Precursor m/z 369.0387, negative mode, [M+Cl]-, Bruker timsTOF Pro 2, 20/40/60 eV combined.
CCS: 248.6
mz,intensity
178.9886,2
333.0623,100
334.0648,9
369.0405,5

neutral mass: 334.0696
formula: C14H14ClF3N2O2
precursor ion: C14H14Cl2F3N2O2-
fragments: 333.0623 C14H13ClF3N2O2-
smiles: O=C(NCCNC(=O)C1CC1)c1cc(Cl)cc(C(F)(F)F)c1
